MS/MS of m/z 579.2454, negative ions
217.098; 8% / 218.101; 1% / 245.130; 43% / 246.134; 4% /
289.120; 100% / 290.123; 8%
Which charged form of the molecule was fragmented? [2M-H]-. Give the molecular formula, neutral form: C15H18N2O4. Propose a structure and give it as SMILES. CCN1CCCN(C(=O)c2cccc(C(=O)O)c2)CC1=O. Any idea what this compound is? 3-(4-ethyl-3-oxo-1,4-diazepane-1-carbonyl)benzoic acid. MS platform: Bruker timsTOF Pro 2. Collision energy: 40 eV. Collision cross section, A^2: 237.3.
